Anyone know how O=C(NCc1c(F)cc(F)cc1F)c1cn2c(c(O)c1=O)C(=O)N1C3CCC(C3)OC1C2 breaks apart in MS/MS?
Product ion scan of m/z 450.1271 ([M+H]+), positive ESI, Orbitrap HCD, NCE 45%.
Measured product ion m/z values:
(145.025 379), (279.097 25), (289.082 74) C14H13N2O5+, (307.092 999)
